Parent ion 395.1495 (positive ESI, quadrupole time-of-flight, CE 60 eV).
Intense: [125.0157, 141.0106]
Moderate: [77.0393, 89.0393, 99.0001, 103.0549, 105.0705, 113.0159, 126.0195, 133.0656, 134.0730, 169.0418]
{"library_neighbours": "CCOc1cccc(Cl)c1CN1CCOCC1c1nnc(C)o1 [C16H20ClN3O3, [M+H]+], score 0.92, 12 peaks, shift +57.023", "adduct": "[M+H]+", "formula": "C18H23ClN4O4", "precursor_ion": "C18H24ClN4O4+", "fragments": "141.0106 C7H6ClO+; 125.0157 C7H6Cl+; 77.0393 C6H5+", "smiles": "CC1CN(C(=O)NCc2ccc(Cl)cc2OCC)CC(c2nc(C)no2)O1"}
